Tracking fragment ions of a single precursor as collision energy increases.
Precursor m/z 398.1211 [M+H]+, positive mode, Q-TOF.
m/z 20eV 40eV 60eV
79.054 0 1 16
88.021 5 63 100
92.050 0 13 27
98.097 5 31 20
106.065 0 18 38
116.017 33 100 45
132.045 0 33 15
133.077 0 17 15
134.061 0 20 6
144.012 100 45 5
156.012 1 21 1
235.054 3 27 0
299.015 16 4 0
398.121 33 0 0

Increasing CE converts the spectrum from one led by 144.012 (C5H6NO2S+) to one led by 88.021 (C3H6NS+).
FORMULA	C17H23N3O4S2
SMILES	O=C(CN1CSCC1=O)Nc1ccc(S(=O)(=O)N2CCCCCC2)cc1
